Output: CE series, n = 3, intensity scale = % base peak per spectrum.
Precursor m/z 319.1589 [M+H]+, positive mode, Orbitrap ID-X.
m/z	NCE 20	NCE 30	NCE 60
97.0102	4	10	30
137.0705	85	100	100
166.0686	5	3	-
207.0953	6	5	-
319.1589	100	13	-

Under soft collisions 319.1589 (C16H23N4OS+) leads; under hard collisions 137.0705 (C7H9N2O+) leads.
1. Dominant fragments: 137.0705 C7H9N2O+; 97.0102 C5H5S+
2. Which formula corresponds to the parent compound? C16H22N4OS
3. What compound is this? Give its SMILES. Cc1nn(C)c(C)c1C(=O)NC1CCN(Cc2ccsc2)C1
